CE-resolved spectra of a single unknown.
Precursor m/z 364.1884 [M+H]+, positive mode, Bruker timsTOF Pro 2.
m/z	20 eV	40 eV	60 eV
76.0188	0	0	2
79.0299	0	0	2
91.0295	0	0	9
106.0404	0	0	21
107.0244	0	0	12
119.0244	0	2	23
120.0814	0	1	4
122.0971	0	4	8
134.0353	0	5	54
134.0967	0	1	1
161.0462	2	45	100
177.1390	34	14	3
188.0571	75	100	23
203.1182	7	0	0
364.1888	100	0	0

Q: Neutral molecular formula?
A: C19H21N7O
Q: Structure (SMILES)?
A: Cc1ccc(C2CCN(C(=O)Nc3ccc(-n4nccn4)nc3)CC2)cn1
Q: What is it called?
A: 4-(6-methylpyridin-3-yl)-N-[6-(2H-1,2,3-triazol-2-yl)pyridin-3-yl]piperidine-1-carboxamide
